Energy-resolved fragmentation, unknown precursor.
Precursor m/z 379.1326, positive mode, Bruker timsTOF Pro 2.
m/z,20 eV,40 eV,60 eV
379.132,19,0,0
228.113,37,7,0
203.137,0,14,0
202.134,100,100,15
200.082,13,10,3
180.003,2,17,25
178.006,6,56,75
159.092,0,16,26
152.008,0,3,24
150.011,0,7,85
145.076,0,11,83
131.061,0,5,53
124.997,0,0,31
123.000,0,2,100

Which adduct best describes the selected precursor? [M+H]+. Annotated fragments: 228.113 C13H14N3O+; 202.134 C12H16N3+; 200.082 C11H10N3O+; 178.006 C9H5ClNO+; 159.092 C10H11N2+; 150.011 C8H5ClN+; 145.076 C9H9N2+; 131.061 C8H7N2+. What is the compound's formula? C21H19ClN4O. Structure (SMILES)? N#Cc1ccccc1N1CCCN(C(=O)c2cc3cc(Cl)ccc3[nH]2)CC1.
